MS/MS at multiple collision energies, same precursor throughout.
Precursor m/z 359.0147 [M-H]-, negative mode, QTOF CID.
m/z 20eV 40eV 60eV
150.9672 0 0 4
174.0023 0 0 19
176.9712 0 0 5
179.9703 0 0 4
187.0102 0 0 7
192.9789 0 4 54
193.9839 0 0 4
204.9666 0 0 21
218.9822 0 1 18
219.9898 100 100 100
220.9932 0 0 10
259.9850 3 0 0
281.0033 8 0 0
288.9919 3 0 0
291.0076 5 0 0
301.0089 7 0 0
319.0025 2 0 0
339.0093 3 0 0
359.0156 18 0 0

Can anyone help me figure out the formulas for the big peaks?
219.9898 C10H6NOS2-, 204.9666 C9H3NOS2-
Suggest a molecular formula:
C14H11F3N2O2S2
Structure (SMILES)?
Cc1nc2c(cc(OCC(=O)NCC(F)(F)F)c3ccsc32)s1
